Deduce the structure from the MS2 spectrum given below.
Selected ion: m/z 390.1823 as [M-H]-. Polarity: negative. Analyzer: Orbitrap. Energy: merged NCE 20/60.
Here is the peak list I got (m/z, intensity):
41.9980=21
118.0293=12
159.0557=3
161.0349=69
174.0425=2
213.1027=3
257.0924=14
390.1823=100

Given [M-H]-, one obtains M = 390.1823 + 1.0073 = 391.1896 Da.
37 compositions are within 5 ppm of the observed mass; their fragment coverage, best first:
C23H25N3O3 0.0 ppm, 100%
C14H27FN7O3P -0.3 ppm, 100%
C19H29F3NO2P +2.0 ppm, 100%
C18H26ClN7O +2.1 ppm, 100%
C20H26FN3O4 -3.0 ppm, 100%
Result: C23H25N3O3 (0.0 ppm, RDBE 13). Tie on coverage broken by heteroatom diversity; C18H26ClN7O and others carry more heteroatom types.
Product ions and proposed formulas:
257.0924 C14H13N2O3-, loss of C9H11N
161.0349 C8H5N2O2-, loss of C15H19NO
159.0557 C9H7N2O-, loss of C14H17NO2
41.9980 CNO-, loss of C22H24N2O2; cyanate
Fragment-to-structure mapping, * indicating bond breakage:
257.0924 *C(=O)CCCCCn1c(=O)[nH]c2ccccc2c1=O
161.0349 *n1c(=O)[nH]c2ccccc2c1=O
Candidate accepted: O=C(CCCCCn1c(=O)[nH]c2ccccc2c1=O)N1CCc2ccccc2C1, C23H25N3O3.
